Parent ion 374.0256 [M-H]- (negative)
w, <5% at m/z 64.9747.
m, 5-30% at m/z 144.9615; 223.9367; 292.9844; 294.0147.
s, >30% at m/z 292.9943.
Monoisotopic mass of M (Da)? 375.0324. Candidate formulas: C9H16ClFN5O4PS (-1.2 ppm), C13H15Cl2N5O2S (+1.4 ppm), C11H8F3N7O3S (-8.7 ppm); 165 CHNOPSFCl formulas within 10 ppm. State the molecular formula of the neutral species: C13H15Cl2N5O2S. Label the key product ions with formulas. 292.9943 C10H11Cl2N2O2S-; 223.9367 C6H4Cl2NO2S-; 144.9615 C6H3Cl2-. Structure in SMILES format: O=S(=O)(c1cc(Cl)ccc1Cl)N1CCN(Cc2nc[nH]n2)CC1. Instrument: Bruker timsTOF Pro 2. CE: 40 eV. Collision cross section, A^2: 170.0.
